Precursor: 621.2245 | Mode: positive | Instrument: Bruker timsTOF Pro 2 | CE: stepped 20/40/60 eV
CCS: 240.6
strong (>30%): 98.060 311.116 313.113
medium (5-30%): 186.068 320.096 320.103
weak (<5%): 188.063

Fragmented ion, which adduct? [2M+H]+. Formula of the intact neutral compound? C15H19ClN2O3. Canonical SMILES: CC(C)Oc1ccc(NC(=O)C2CCCC(=O)N2)c(Cl)c1.
